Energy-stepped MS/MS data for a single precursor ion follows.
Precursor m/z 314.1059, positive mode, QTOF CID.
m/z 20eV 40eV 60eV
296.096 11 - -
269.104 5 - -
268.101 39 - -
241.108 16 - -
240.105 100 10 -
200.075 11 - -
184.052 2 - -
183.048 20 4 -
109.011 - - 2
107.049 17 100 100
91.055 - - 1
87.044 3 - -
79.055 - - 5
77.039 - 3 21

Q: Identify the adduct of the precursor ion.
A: [M+H]+
Q: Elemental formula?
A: C14H19NO5S
Q: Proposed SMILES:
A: CCS(=O)(=O)c1ccc(CNC(=O)C(C)(C)C(=O)O)cc1
Q: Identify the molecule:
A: 2-({[4-(ethanesulfonyl)phenyl]methyl}carbamoyl)-2,2-dimethylacetic acid
